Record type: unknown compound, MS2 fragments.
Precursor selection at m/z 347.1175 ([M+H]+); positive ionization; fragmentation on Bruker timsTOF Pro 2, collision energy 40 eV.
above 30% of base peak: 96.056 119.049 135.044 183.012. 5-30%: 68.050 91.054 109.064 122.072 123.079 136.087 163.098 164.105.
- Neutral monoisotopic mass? 346.1100
- Elemental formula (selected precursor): C16H19N4O3S+
- Main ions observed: 183.012 C8H7O3S+, 163.098 C8H11N4+, 136.087 C7H10N3+, 122.072 C6H8N3+, 119.049 C8H7O+, 96.056 C4H6N3+, 91.054 C7H7+, 68.050 C4H6N+
- Fragment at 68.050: C4H6N+
- Lost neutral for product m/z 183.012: C8H12N4
- Are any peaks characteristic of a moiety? 91.054 = benzyl/tropylium
- Predicted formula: C16H18N4O3S
- double_bond_equivalents: 10
- Can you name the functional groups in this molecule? aniline nitrogen, sulfonamide, benzene ring, piperazine
- Inferred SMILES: O1CCc2cc(S(=O)(=O)N3CCN(c4cnccn4)CC3)ccc21
- Compound: 2-[4-(2,3-dihydro-1-benzofuran-5-sulfonyl)piperazin-1-yl]pyrazine
